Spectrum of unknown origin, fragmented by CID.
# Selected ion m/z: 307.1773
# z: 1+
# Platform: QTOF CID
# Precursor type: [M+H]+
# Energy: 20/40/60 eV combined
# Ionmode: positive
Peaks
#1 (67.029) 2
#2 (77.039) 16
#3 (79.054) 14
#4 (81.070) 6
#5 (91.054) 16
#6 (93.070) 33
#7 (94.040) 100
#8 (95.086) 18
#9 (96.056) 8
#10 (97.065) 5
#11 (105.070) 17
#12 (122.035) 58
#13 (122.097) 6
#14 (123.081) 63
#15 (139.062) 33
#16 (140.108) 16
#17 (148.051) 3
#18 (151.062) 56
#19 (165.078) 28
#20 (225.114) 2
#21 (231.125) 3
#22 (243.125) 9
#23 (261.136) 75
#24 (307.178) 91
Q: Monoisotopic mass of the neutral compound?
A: 306.1692
Q: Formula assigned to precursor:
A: C15H23N4O3+
Q: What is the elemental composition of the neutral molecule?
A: C15H22N4O3
Q: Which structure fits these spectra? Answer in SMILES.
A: CCOC1CC(NC(=O)c2nccnc2N)C12CCOCC2
Q: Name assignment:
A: 3-amino-N-[(1R,3R)-3-ethoxy-7-oxaspiro[3.5]nonan-1-yl]pyrazine-2-carboxamide
